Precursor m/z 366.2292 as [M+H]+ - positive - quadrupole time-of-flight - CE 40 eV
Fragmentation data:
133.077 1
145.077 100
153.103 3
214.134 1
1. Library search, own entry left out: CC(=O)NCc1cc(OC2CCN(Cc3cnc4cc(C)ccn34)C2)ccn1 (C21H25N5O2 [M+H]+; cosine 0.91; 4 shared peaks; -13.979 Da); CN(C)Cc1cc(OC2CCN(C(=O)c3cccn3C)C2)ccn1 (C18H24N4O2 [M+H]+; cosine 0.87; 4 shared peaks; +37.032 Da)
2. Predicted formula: C21H27N5O
3. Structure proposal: Cc1ccc2ncc(CN3CCC(Oc4ccnc(CN(C)C)c4)C3)n2c1
